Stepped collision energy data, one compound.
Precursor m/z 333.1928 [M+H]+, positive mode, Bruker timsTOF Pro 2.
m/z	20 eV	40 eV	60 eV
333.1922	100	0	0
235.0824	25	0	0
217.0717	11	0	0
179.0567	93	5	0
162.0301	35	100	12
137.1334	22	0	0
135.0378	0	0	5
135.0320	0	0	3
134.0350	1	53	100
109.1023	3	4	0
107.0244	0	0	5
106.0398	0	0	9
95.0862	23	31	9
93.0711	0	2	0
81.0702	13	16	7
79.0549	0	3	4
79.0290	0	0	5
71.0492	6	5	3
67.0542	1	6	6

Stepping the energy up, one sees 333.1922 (C17H25N4O3+) lose its lead to 134.0350 (C6H4N3O+).
Question: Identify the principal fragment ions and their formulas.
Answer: 235.0824 C10H11N4O3+, 217.0717 C10H9N4O2+, 179.0567 C7H7N4O2+, 162.0301 C7H4N3O2+, 137.1334 C10H17+, 134.0350 C6H4N3O+, 95.0862 C7H11+, 81.0702 C6H9+
Question: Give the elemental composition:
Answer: C17H24N4O3
Question: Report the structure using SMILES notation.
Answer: CCC(CC)C1CC(NC(=O)c2ccc3[nH]c(=O)[nH]c3n2)CCO1
